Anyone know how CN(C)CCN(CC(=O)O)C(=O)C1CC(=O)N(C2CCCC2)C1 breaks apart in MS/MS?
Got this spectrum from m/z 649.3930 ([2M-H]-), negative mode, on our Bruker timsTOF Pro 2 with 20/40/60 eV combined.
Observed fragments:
145.1004|54 150.0949|119 169.1356|59(C9H17N2O-) 178.0828|61 178.0894|115 180.0994|42 180.1046|61(C10H14NO2-) 183.1183|73 324.1914|999(C16H26N3O4-)
